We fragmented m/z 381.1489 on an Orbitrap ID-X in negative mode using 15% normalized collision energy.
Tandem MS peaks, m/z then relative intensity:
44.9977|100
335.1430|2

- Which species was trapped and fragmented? [M+HCOO]-
- What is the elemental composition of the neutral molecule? C17H24N2O3S
- Detected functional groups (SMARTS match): amide, sulfonamide, benzene ring
- Which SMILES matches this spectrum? CC(=O)NCc1ccc(S(=O)(=O)N2CC3(CCCCC3)C2)cc1
